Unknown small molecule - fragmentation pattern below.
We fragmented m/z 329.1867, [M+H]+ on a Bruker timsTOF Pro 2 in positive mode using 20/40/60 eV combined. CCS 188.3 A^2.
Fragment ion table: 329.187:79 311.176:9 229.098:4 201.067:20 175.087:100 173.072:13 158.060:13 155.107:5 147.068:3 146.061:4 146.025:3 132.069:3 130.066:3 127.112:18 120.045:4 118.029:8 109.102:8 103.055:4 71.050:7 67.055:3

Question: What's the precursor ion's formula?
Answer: C19H25N2O3+
Question: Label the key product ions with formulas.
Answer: 201.067 C11H9N2O2+; 175.087 C10H11N2O+; 173.072 C10H9N2O+; 158.060 C10H8NO+; 127.112 C8H15O+
Question: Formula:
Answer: C19H24N2O3
Question: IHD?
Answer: 9
Question: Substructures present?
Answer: amide, benzene ring
Question: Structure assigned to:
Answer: rac-(2R,3R)-N-[3-(5-methyl-1,3-oxazol-2-yl)phenyl]-2-(propan-2-yl)oxane-3-carboxamide
Question: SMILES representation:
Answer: Cc1cnc(-c2cccc(NC(=O)C3CCCOC3C(C)C)c2)o1
